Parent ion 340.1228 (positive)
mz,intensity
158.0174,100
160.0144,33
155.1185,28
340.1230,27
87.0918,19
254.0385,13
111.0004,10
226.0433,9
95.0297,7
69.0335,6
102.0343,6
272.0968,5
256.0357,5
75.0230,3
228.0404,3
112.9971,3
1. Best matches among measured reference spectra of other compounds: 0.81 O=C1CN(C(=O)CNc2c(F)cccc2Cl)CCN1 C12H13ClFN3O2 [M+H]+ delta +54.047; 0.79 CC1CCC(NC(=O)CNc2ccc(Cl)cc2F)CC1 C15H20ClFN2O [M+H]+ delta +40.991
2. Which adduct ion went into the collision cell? [M+H]+
3. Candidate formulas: C16H19ClFN3O2 (+1.6 ppm), C12H12F3N9 (-3.7 ppm), C9H21F3N3O5P (-4.6 ppm); 63 CHNOPSFCl formulas within 10 ppm
4. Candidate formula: C16H19ClFN3O2
5. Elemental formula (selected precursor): C16H20ClFN3O2+
6. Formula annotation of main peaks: 226.0433 C11H10ClFNO+; 158.0174 C7H6ClFN+; 155.1185 C8H15N2O+; 95.0297 C6H4F+; 87.0918 C4H11N2+
7. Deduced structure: O=C(CNc1c(F)cccc1Cl)N1CCN(C(=O)C2CC2)CC1
8. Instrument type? Bruker timsTOF Pro 2
9. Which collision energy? 20/40/60 eV combined
10. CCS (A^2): 170.3
